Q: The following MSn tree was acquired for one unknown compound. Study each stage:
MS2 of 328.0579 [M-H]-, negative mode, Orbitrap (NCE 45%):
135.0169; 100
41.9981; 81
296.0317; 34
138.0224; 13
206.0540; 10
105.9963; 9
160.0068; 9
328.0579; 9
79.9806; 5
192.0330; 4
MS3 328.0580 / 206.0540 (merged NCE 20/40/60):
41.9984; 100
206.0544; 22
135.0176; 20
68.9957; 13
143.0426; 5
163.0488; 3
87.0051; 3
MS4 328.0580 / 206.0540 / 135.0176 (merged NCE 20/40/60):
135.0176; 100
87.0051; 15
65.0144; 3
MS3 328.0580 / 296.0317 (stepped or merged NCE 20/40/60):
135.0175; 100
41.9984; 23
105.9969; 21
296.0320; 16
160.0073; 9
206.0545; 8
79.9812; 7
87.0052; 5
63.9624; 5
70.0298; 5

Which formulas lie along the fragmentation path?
C10H13F3N3O4S-, minus CH4O gives C9H9F3N3O3S-
Formula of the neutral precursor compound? C10H14F3N3O4S
Assigned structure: COCCS(=O)(=O)NC(=O)C(C)n1ccc(C(F)(F)F)n1
